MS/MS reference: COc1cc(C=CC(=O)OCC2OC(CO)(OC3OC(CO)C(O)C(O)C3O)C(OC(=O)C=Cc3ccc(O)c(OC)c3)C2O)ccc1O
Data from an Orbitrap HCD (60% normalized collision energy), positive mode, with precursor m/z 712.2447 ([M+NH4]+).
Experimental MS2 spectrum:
67.018 2 C4H3O+
89.038 12 C7H5+
109.028 3 C6H5O2+
117.033 29 C8H5O+
127.039 5 C6H7O3+
145.028 100 C9H5O2+
149.060 10 C9H9O2+
177.055 73 C10H9O3+
